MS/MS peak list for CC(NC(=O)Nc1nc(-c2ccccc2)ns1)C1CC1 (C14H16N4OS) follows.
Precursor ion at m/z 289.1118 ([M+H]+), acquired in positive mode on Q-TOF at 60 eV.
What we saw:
# High (30-100%)
104.050 / 136.022
# Mid (5-30%)
75.002 / 77.039 [C6H5+] / 103.042 / 109.011
# Low (0-5%)
178.044 [C8H8N3S+]
CCS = 170.5
